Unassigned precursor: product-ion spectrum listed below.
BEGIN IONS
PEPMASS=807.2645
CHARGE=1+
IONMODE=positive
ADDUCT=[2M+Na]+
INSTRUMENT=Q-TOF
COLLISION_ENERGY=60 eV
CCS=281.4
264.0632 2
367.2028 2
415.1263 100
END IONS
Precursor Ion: C44H40N4NaO10+
Formula: C22H20N2O5
Rdbe: 14
Smiles: O=C(NC(Cc1ccccc1)C(=O)Nc1ccc2c(c1)OCCO2)c1ccco1
Name: (2S)-N-(2,3-dihydro-1,4-benzodioxin-6-yl)-2-[(furan-2-yl)formamido]-3-phenylpropanamide
